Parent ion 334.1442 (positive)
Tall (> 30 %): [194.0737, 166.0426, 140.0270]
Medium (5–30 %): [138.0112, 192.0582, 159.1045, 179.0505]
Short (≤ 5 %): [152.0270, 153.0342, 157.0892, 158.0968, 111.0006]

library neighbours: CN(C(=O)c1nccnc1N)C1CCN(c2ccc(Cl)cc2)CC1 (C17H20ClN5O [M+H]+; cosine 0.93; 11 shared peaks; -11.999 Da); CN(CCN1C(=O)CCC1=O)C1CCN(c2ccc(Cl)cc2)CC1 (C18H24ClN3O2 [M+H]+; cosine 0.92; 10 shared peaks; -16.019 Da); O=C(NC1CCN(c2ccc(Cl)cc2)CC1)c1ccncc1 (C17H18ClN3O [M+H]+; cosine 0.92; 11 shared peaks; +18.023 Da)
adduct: [M+H]+
neutral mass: 333.1356
candidate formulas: C11H17F2N7O3 (+2.5 ppm), C16H20ClN5O (+3.9 ppm), C15H21F2NO5 (-5.6 ppm); 55 CHNOPSFCl formulas within 10 ppm
formula: C16H20ClN5O
smiles: CCn1cc(C(=O)NC2CCN(c3ccc(Cl)cc3)CC2)nn1
name: N-[1-(4-chlorophenyl)piperidin-4-yl]-1-ethyl-1H-1,2,3-triazole-4-carboxamide
instrument: Bruker timsTOF Pro 2
collision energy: 40 eV
